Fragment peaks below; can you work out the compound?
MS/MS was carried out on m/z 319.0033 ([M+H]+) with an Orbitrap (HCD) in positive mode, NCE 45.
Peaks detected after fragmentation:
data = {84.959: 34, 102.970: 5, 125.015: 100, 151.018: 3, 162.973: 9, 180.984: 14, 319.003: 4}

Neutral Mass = 317.9954
Fragments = 125.015 C7H6Cl+
Diagnostic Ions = 125.015 = chlorobenzyl
Formula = C11H6ClF3N4S
Smiles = FC(F)(F)c1nnc2sc(Cc3ccccc3Cl)nn12
